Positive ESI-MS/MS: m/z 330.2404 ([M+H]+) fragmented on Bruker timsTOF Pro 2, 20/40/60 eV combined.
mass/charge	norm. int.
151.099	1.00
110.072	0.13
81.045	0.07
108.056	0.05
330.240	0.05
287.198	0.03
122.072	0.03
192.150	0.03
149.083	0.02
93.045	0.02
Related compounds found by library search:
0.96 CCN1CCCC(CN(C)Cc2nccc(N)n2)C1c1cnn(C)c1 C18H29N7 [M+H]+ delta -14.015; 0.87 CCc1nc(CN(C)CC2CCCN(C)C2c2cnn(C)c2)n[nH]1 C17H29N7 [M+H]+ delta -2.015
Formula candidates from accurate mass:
C17H27N7 (+1.0 ppm), C16H31N3O4 (+5.1 ppm), C11H29F2N7O2 (-5.9 ppm), C17H32FN3S (+9.2 ppm), C14H31N7S (-9.2 ppm); 11 CHNOPSFCl formulas within 10 ppm
Write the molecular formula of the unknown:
C17H27N7
Which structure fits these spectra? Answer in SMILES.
CN(Cc1nccc(N)n1)CC1CCCN(C)C1c1cnn(C)c1
